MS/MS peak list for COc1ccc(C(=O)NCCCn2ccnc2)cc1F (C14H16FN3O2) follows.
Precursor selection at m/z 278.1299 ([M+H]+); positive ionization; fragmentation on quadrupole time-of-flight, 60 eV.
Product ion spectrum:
153.0354 ... 100 <C8H6FO2+>; 95.0294 ... 67 <C6H4F+>; 125.0403 ... 52 <C7H6FO+>; 77.0386 ... 41 <C6H5+>; 110.0167 ... 31; 97.0450 ... 15 <C6H6F+>; 75.0229 ... 11 <C6H3+>; 74.0152 ... 4;
82.0213 ... 3 <C5H3F+>; 92.0259 ... 2; 123.0359 ... 2
